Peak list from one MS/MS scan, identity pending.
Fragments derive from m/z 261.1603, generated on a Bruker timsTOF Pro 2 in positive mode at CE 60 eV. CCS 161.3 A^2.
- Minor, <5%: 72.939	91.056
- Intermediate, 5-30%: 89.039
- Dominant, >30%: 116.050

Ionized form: [M+H]+. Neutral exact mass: 260.1525. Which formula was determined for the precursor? C15H21N2O2+. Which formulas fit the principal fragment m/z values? 116.050 C8H6N+. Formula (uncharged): C15H20N2O2. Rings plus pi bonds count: 7. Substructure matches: amide; alcohol; benzene ring; indole. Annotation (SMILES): CCC(C)(CCO)NC(=O)c1cccc2cc[nH]c12.
